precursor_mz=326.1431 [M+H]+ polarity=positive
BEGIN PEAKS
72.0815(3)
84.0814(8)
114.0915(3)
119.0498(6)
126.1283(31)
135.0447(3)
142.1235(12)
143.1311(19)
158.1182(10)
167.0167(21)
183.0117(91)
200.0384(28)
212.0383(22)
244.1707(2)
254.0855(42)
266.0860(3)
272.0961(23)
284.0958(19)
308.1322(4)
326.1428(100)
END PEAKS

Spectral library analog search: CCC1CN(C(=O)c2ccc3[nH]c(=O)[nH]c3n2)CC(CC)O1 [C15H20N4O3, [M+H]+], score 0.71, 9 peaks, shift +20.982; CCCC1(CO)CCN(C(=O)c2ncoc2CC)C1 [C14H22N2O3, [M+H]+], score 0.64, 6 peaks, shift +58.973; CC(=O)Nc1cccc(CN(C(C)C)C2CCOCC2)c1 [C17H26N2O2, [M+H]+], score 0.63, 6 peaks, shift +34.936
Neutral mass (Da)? 325.1348
Suggest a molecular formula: C16H23NO4S
What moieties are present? sulfonamide; benzene ring; morpholine
Candidate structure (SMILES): CCC1CN(S(=O)(=O)c2cccc3c2OCC3)CC(CC)O1
MS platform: Bruker timsTOF Pro 2
Energy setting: 20 eV
